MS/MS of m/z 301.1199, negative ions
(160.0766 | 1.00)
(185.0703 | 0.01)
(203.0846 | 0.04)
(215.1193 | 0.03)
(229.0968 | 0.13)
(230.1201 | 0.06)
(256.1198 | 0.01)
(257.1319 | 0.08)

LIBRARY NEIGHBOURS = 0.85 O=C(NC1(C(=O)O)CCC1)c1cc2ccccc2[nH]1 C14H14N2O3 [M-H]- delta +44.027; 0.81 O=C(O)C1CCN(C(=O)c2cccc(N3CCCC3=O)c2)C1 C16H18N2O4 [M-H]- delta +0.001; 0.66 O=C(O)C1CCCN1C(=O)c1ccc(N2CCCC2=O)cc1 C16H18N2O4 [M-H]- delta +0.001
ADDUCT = [M-H]-
NEUTRAL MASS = 302.1267
FORMULA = C16H18N2O4
FRAGMENTS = 257.1319 C15H17N2O2-; 230.1201 C14H16NO2-; 160.0766 C10H10NO-
SMILES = CC(=O)N1CCc2cc(C(=O)NC3CC(C(=O)O)C3)ccc21
NAME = (1s,3s)-3-(1-acetyl-2,3-dihydro-1H-indole-5-amido)cyclobutane-1-carboxylic acid
INSTRUMENT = Bruker timsTOF Pro 2
COLLISION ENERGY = 40 eV
CCS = 185.9
